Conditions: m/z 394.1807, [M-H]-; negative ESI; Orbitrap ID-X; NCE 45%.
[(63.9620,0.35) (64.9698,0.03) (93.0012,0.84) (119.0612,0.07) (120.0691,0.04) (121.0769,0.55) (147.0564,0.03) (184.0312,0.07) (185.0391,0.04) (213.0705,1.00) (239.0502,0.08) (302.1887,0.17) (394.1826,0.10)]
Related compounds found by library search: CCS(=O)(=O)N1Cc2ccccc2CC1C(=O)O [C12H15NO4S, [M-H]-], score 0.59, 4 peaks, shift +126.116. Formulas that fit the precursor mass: C19H29N3O4S (+0.3 ppm), C17H31F2N3OS2 (+0.8 ppm), C15H28F2N5O3P (-4.6 ppm), C20H30NO5P (+4.6 ppm), C10H28F3N9S2 (+4.7 ppm); 40 CHNOPSFCl formulas within 5 ppm. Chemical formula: C19H29N3O4S. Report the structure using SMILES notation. CCS(=O)(=O)Nc1ccc(NC(=O)NC2C(C)C(OC)C23CCC3)cc1C.
